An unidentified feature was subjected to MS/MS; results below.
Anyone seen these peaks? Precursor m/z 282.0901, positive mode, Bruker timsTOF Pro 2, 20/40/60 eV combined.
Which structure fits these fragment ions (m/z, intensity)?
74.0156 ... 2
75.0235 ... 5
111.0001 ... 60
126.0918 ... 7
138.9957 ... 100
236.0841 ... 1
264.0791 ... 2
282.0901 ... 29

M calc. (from [M+H]+): 282.0901 - 1.0073 = 281.0828 Da
Accurate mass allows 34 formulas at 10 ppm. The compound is C14H16ClNO3 (+3.4 ppm, 7 rings plus double bonds).
The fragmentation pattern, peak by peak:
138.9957 C7H4ClO+, loss of C7H13NO2
126.0918 C7H12NO+, loss of C7H5ClO2
111.0001 C6H4Cl+, loss of C8H13NO3
75.0235 C6H3+, loss of C8H14ClNO3
The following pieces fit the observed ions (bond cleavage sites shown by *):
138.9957 *C(=O)c1cccc(Cl)c1
111.0001 *c1cccc(Cl)c1
75.0235 *c1cccc(*)c1
These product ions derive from CC1CC(C(=O)O)CCN1C(=O)c1cccc(Cl)c1, molecular formula C14H16ClNO3.
